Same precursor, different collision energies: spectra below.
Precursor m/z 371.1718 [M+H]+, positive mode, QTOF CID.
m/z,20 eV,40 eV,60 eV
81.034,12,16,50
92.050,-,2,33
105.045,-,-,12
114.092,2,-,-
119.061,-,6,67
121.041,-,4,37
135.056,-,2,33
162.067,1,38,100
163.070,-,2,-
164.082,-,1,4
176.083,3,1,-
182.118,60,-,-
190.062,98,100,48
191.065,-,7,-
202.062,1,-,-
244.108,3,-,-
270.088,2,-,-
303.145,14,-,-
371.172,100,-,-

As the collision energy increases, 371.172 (C19H23N4O4+) gives way to 162.067 (C8H8N3O+) as the dominant ion.
Question: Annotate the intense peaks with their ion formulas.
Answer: 303.145 C15H19N4O3+, 190.062 C9H8N3O2+, 182.118 C10H16NO2+, 162.067 C8H8N3O+, 135.056 C7H7N2O+, 121.041 C6H5N2O+, 119.061 C7H7N2+, 105.045 C6H5N2+
Question: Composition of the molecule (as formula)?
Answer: C19H22N4O4
Question: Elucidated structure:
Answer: Cn1nc(-c2ccco2)cc1NC(=O)N(Cc1ccco1)CC1CCCO1
